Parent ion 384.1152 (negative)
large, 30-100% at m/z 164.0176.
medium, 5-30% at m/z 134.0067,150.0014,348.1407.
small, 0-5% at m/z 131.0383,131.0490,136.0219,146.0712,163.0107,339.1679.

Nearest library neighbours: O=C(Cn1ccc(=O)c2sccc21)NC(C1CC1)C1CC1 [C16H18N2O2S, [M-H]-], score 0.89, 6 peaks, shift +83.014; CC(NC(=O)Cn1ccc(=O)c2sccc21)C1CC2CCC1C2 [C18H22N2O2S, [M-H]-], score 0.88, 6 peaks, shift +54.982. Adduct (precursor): [M+Cl]-. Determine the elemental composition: C17H23N3O3S. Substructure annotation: amide, tertiary amine, pyridine, morpholine, thiophene. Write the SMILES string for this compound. CC(C)(CNC(=O)Cn1ccc(=O)c2sccc21)N1CCOCC1. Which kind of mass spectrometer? Bruker timsTOF Pro 2. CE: 40 eV. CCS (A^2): 188.5.
